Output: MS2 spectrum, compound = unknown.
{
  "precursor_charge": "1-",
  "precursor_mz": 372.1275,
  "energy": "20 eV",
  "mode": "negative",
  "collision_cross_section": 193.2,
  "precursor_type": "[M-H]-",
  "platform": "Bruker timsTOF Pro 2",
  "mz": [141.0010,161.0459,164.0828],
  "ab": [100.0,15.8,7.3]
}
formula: C20H23NO4S
smiles: O=C(CCC1CCOC1)Nc1ccccc1CS(=O)(=O)c1ccccc1
